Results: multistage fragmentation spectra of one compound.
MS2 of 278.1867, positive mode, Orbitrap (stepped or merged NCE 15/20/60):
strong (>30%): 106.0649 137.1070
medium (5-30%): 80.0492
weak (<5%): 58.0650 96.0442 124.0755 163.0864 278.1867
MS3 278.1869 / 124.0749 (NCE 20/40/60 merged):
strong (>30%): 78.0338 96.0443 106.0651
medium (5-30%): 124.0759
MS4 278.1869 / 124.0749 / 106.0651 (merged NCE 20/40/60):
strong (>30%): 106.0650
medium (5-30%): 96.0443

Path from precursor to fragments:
C15H24N3O2+, minus C8H14N2O gives C7H10NO+, minus H2O gives C7H8N+
{"adduct": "[M+H]+", "formula": "C15H23N3O2", "smiles": "CC(c1ccccn1)N(C)C(=O)NCC1CCOCC1"}
